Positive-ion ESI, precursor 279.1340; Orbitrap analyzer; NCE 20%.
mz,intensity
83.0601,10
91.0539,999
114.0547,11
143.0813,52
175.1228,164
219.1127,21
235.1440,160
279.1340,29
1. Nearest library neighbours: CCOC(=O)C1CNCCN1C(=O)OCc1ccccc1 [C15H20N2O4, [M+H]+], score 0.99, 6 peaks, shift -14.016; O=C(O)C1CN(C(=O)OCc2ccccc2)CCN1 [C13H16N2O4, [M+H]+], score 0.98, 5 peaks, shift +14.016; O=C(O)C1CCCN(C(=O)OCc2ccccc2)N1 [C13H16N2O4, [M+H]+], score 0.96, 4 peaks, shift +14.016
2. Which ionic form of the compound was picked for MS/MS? [M+H]+
3. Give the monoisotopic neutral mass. 278.1267
4. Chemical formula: C14H18N2O4
5. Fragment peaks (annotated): 235.1440 C13H19N2O2+; 175.1228 C11H15N2+; 91.0539 C7H7+
6. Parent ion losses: CO2 (carbon dioxide) to 235.1440
7. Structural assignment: COC(=O)C1CNCCN1C(=O)OCc1ccccc1
